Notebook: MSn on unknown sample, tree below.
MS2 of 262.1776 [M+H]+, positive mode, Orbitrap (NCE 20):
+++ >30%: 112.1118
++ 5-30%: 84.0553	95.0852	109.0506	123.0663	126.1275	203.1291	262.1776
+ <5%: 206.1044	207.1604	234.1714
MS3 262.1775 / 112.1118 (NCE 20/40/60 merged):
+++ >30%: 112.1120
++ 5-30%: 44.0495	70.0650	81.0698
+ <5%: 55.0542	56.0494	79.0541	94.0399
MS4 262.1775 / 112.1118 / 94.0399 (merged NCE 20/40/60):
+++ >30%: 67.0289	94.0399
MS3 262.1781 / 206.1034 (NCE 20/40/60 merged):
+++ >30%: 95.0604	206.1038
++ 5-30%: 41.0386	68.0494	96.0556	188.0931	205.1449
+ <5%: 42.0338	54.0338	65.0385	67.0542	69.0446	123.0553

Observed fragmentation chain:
C12H20N7+, minus C5H6N6 gives C7H14N+
{"formula": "C12H19N7", "smiles": "CNC1(CNc2nccn3nnnc23)CCCCC1"}
